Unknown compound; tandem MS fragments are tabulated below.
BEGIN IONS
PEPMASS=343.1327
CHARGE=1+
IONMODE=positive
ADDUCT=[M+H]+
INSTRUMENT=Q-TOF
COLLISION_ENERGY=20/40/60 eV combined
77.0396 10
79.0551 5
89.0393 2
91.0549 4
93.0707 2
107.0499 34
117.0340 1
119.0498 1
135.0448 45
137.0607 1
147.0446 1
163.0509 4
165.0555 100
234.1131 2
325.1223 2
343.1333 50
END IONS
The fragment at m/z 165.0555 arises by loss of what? C6H14N2O2S
Informative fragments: 135.0448 = methylenedioxybenzyl or methoxybenzoyl, 91.0549 = benzyl/tropylium, 77.0396 = phenyl
Which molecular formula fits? C15H22N2O5S
How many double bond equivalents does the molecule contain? 6
What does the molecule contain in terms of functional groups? carboxylic acid; methoxy; tertiary amine; sulfonamide; benzene ring; pyrrolidine
Resolved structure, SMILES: O=C(O)c1ccc(OC)c(CN2CCC(S(=O)(=O)NCC)C2)c1
